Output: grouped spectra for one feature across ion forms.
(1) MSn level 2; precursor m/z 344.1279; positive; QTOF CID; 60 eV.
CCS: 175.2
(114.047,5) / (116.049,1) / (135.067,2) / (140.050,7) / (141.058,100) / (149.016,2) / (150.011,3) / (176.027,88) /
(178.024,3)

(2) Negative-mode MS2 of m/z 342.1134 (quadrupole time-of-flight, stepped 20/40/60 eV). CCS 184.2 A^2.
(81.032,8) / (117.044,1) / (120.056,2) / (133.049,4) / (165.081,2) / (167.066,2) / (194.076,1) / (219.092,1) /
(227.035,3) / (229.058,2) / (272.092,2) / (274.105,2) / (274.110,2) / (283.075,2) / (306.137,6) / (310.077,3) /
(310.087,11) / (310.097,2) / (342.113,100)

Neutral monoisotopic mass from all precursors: 343.1206 from 344.1279 as [M+H]+, 343.1207 from 342.1134 as [M-H]-.
FORMULA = C17H18ClN5O
FRAGMENTS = from the [M+H]+ precursor, 176.027 C10H7ClN+, 141.058 C10H7N+, 140.050 C10H6N+
SMILES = COC1CC(c2ncn[nH]2)N(Cc2ccc(Cl)c3cccnc23)C1
